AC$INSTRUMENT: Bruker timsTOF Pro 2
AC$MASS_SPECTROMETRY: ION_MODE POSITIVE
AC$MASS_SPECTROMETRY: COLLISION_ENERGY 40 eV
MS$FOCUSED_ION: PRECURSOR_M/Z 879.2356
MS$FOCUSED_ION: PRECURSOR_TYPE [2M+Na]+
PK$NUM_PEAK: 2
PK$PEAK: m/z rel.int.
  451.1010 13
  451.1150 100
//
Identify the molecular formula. C22H16N6O4.
